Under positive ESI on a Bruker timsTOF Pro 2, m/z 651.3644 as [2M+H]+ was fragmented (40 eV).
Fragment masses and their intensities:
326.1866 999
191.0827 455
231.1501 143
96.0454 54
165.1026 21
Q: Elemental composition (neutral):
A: C19H23N3O2
Q: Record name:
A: N-(2-propylphenyl)-3-(pyridin-3-yloxy)pyrrolidine-1-carboxamide
Q: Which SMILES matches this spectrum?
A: CCCc1ccccc1NC(=O)N1CCC(Oc2cccnc2)C1
